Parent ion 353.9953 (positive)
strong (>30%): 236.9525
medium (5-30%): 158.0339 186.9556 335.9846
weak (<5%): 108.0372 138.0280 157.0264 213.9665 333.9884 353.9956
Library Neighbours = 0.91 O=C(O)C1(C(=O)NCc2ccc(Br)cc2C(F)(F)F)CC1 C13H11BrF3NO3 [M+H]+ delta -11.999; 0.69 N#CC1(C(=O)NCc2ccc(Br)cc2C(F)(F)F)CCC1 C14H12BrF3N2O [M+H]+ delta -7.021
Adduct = [M+H]+
Formula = C12H11BrF3NO3
Fragments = 335.9846 C12H10BrF3NO2+, 236.9525 C8H5BrF3+, 213.9665 C8H6BrFN+, 186.9556 C7H5BrF+, 158.0339 C8H5F3+
Smiles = CC(C(=O)O)C(=O)NCc1ccc(Br)cc1C(F)(F)F
Name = 2-({[4-bromo-2-(trifluoromethyl)phenyl]methyl}carbamoyl)-2-methylacetic acid
Instrument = Bruker timsTOF Pro 2
Collision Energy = stepped 20/40/60 eV
Ccs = 166.3
